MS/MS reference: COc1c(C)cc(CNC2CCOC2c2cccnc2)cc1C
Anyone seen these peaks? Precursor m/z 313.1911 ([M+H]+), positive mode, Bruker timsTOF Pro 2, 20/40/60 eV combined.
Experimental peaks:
313.192, 999 C19H25N2O2+
149.097, 933 C10H13O+
110.061, 221 C6H8NO+
105.071, 108 C8H9+
134.073, 78 C9H10O+
91.055, 57 C7H7+
106.078, 44 C8H10+
93.058, 34 C6H7N+
164.108, 28 C10H14NO+
92.051, 25 C6H6N+
80.050, 24 C5H6N+
Collision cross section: 168.1
